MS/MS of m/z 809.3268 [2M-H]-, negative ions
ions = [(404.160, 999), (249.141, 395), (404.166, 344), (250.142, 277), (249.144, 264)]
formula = C21H22F3N3O2
smiles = O=C(CC1CCCN(C(=O)Nc2ccc(F)c(F)c2)C1)NCc1ccc(F)cc1
instrument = Bruker timsTOF Pro 2
collision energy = stepped 20/40/60 eV
ccs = 270.3
